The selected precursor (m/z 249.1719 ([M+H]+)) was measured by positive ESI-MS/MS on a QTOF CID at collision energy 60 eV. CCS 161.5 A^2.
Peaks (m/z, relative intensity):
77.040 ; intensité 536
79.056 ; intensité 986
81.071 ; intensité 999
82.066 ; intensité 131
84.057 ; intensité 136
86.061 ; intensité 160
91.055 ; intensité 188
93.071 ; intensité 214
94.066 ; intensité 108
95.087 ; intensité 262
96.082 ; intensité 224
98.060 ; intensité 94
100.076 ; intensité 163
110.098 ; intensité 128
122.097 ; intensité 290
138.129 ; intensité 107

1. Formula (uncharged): C13H20N4O
2. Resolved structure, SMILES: Cn1nncc1C(=O)N1CCCC1C1CCCC1
